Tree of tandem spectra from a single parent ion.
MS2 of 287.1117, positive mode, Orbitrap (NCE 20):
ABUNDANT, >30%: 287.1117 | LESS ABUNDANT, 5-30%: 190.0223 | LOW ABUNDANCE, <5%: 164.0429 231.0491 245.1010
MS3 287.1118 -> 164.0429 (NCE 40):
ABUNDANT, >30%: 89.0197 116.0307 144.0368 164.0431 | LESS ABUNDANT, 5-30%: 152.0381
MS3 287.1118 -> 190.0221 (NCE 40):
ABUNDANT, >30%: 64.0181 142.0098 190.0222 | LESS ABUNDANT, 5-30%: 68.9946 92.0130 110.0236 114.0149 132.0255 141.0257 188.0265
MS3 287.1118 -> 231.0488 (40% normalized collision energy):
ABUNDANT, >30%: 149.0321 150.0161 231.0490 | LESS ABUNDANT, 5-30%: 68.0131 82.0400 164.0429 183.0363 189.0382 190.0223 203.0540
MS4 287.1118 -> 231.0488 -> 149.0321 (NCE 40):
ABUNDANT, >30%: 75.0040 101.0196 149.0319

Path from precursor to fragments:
C12H14F3N4O+ -(C7H9NO)-> C5H5F3N3+
C12H14F3N4O+ -(C6H11N)-> C6H3F3N3O+
C12H14F3N4O+ -(C4H8)-> C8H6F3N4O+ -(C3H2N2O)-> C5H4F3N2+
Ion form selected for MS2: [M+H]+. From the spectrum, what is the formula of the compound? C12H13F3N4O. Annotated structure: CCC(C)C1=NN(c2ccc(C(F)(F)F)nn2)C(=O)C1.
